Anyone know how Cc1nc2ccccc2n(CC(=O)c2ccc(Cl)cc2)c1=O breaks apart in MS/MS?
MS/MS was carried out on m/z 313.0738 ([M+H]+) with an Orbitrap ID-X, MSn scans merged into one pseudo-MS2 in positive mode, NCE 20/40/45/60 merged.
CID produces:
**+++, above 30% of base peak** 313.0736, 131.0602
**++, 5-30%** 146.0837, 145.0759, 138.9944, 77.0385, 75.0228, 174.0787
